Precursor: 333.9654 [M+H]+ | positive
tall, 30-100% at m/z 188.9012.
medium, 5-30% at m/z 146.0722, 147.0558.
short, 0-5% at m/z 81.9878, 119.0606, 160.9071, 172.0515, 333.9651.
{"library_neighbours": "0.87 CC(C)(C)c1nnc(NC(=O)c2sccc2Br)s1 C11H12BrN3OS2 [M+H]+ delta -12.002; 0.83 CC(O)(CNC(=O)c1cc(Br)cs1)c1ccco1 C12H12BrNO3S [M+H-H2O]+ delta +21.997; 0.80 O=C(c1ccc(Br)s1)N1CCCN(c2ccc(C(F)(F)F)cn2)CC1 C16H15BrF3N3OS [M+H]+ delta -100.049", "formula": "C13H8BrN3OS", "smiles": "O=C(Nc1ccc2nccnc2c1)c1sccc1Br", "instrument": "Bruker timsTOF Pro 2", "collision_energy": "40 eV", "ccs": "165.1"}
